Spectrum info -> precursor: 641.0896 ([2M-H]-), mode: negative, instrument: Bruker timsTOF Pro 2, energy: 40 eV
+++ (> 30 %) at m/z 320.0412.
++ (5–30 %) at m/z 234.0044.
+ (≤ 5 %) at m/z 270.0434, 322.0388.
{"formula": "C12H13F2NO5S"}
